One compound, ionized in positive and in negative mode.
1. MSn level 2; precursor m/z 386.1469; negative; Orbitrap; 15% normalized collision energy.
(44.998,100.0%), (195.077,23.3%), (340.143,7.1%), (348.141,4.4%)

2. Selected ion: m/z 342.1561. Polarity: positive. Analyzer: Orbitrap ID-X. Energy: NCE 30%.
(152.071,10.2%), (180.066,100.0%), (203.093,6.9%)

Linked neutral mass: 341.1487 from 386.1469 as [M+HCOO]-, 341.1488 from 342.1561 as [M+H]+
Formula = C17H19N5O3
Fragments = from the [M+HCOO]- precursor, 340.143 C17H18N5O3-, 195.077 C9H11N2O3-
Smiles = COc1cn(CC(=O)NCCc2nnc3ccccn23)c(C)cc1=O
